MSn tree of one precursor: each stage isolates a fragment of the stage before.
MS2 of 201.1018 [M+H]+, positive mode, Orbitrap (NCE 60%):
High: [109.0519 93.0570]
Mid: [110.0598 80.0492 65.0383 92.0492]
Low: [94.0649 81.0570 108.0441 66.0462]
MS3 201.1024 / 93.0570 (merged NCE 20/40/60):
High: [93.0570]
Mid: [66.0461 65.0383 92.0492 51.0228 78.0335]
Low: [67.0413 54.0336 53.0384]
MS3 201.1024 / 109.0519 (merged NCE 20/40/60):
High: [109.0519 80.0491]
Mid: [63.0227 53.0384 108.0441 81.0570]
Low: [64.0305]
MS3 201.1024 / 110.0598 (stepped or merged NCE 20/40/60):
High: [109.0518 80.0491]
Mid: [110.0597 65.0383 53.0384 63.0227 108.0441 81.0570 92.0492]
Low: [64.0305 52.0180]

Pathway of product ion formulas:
C12H13N2O+, minus C6H6NO gives C6H7N+
C12H13N2O+, minus C6H6N gives C6H7NO+
C12H13N2O+, minus C6H5N gives C6H8NO+
- Composition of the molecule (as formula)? C12H12N2O
- Canonical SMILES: Oc1ccccc1NCc1ccccn1
